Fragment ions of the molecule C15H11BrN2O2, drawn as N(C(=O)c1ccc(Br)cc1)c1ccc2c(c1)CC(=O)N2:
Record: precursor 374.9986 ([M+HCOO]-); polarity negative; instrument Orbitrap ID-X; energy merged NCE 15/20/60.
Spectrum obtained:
big peaks (over 30%) | 78.9182 [Br-] 173.0348 [C9H5N2O2-] 328.9919 [C15H10BrN2O2-]
